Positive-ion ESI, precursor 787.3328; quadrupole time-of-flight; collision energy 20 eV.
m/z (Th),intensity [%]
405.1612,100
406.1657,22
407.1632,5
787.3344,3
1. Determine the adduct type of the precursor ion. [2M+Na]+
2. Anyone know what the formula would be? C22H26N2O2S
